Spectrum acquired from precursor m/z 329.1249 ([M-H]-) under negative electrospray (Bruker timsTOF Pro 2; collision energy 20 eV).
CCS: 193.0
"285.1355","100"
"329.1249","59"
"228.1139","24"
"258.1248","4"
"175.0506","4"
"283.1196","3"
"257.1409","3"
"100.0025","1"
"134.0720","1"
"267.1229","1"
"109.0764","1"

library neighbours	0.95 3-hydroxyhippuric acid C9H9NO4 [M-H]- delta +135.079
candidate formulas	C16H26O3S2 (-0.5 ppm), C16H18N4O4 (-1.9 ppm), C17H14N8 (-6.0 ppm), C12H22N6OS2 (+7.6 ppm); 56 CHNOPSFCl formulas within 10 ppm
formula	C16H18N4O4
fragments	285.1355 C15H17N4O2-; 283.1196 C15H15N4O2-; 258.1248 C14H16N3O2-; 257.1409 C14H17N4O-; 228.1139 C13H14N3O-; 175.0506 C9H7N2O2-
neutral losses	CO2 (carbon dioxide) to 285.1355, CH2O2 (formic acid (or H2O + CO)) to 283.1196
smiles	Cc1nn(C)c(C)c1C(=O)Nc1ccc(C(=O)NCC(=O)O)cc1
